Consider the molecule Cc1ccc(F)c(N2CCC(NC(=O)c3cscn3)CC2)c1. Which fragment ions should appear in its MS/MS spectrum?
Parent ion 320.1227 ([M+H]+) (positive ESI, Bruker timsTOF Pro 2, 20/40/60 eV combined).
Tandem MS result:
(91.054, 0.05) "C7H7+";
(109.045, 0.06) "C7H6F+";
(111.001, 0.02) "C4H3N2S+";
(111.985, 0.06) "C4H2NOS+";
(136.056, 0.20) "C8H7FN+";
(138.072, 0.29) "C8H9FN+";
(150.072, 0.04) "C9H9FN+";
(151.079, 0.02) "C9H10FN+";
(164.087, 0.12) "C10H11FN+";
(177.095, 0.03) "C11H12FN+";
(190.103, 0.04) "C12H13FN+";
(192.119, 1.00) "C12H15FN+";
(195.059, 0.04) "C9H11N2OS+";
(320.123, 0.70) "C16H19FN3OS+"
CCS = 171.5
